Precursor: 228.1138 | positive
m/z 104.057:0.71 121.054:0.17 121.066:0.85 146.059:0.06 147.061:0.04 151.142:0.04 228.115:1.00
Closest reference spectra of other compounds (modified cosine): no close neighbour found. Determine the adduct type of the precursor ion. [M+H-H2O]+. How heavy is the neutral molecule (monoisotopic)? 245.1164. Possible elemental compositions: C5H17ClFN7O (+1.5 ppm), C13H15N3O2 (+2.7 ppm), C10H19ClF3N (+5.2 ppm); 10 CHNOPSFCl formulas within 10 ppm. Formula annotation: C13H15N3O2. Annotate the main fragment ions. 146.059 C9H8NO+, 121.066 C8H9O+, 121.054 C7H7NO+. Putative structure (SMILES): c1cc(C)cc(OCC(=O)Nc2cc(C)n[nH]2)c1. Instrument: Bruker timsTOF Pro 2. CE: 20/40/60 eV combined. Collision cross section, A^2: 149.7.
